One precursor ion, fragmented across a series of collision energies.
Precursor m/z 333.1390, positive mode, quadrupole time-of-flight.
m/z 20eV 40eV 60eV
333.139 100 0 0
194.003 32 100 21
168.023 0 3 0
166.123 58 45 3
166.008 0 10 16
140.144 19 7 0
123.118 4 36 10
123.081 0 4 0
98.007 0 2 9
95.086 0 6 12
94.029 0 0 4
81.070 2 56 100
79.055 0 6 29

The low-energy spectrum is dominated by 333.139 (C16H21N4O2S+), the high-energy spectrum by 81.070 (C6H9+).
Adduct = [M+H]+
Fragments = 194.003 C7H4N3O2S+; 166.123 C10H16NO+; 166.008 C6H4N3OS+; 140.144 C9H18N+; 123.118 C9H15+; 95.086 C7H11+; 81.070 C6H9+; 79.055 C6H7+
Formula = C16H20N4O2S
Smiles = CC1CC2CCCCC2N1C(=O)Nc1nnc(-c2ccco2)s1
